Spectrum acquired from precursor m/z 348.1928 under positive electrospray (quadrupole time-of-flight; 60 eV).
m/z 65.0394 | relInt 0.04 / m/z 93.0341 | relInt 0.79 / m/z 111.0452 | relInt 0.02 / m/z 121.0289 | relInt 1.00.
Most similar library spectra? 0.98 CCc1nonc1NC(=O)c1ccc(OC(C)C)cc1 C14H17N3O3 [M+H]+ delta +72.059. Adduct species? [M+H]+. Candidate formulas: C18H25N3O4 (+2.9 ppm), C15H29ClF3NO2 (+4.7 ppm), C17H28F2NO2P (+8.5 ppm); 35 CHNOPSFCl formulas within 10 ppm. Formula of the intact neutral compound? C18H25N3O4. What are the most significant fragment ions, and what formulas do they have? 121.0289 C7H5O2+, 93.0341 C6H5O+, 65.0394 C5H5+. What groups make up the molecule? amide, phenol, urea, benzene ring, piperazine. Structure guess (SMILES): CC(NC(=O)N1CCN(C(=O)c2cccc(O)c2)CC1)C1CCCO1.
